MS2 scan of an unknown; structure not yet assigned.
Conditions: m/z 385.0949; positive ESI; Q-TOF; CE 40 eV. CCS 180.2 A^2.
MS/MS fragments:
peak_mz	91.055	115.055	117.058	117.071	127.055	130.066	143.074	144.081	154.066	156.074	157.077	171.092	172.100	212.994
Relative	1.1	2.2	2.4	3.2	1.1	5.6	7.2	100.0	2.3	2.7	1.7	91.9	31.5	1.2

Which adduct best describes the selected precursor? [M+H]+. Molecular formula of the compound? C16H15F3N4O2S. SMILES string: c12ccccc1n1c(c2)CN(S(=O)(=O)c2cn(C)nc2C(F)(F)F)CC1.
